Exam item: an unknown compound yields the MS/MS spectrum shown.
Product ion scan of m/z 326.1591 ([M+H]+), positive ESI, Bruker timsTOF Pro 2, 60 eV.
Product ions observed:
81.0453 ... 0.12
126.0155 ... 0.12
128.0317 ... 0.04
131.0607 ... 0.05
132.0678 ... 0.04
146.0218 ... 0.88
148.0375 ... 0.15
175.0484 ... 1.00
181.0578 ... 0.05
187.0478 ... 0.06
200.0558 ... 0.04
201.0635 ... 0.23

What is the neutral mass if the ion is [M+H]+? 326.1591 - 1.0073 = 325.1518 Da.
Mass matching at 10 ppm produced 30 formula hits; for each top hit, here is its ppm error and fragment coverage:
C10H24N5O5P +1.0 ppm, 97%
C15H18F3N5 +1.2 ppm, 100%
C12H25ClFN5S +4.6 ppm, 96%
Best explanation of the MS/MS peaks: C15H18F3N5 (+1.2 ppm, RDBE 8).
Identify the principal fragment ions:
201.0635 C9H8F3N2+, loss of C6H11N3
175.0484 C7H6F3N2+, loss of C8H13N3
148.0375 C6H5F3N+, loss of C9H14N4
146.0218 C6H3F3N+, loss of C9H16N4
81.0453 C4H5N2+, loss of C11H14F3N3
Assigned: N-[(1H-pyrazol-3-yl)methyl]-1-[5-(trifluoromethyl)pyridin-2-yl]piperidin-4-amine / C15H18F3N5 / FC(F)(F)c1ccc(N2CCC(NCc3cc[nH]n3)CC2)nc1
